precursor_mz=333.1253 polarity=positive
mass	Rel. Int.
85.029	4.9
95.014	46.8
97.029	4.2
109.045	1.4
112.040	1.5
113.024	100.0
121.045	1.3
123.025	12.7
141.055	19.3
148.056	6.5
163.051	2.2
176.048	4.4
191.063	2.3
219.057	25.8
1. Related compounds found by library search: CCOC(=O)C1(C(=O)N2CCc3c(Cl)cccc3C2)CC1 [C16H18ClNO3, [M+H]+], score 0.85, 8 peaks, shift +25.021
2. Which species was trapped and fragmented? [M+H]+
3. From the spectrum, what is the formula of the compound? C17H17FN2O4
4. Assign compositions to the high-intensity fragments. 219.057 C11H8FN2O2+, 148.056 C9H7FN+, 85.029 C4H5O2+
5. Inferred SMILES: CCOC(=O)C1(C(=O)Nc2noc(-c3ccccc3F)c2C)CC1
6. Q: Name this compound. ethyl 1-{[5-(2-fluorophenyl)-4-methyl-1,2-oxazol-3-yl]carbamoyl}cyclopropane-1-carboxylate
7. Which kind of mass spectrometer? Bruker timsTOF Pro 2
8. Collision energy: 40 eV
9. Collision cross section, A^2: 176.9
